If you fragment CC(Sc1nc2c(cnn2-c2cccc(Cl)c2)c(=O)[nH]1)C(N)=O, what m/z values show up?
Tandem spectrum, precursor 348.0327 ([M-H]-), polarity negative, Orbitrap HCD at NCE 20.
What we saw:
abundant	260.0334
less abundant	305.0258 [C13H10ClN4OS-] 348.0312 [C14H11ClN5O2S-]
low abundance	261.0175 276.9947 [C11H6ClN4OS-]
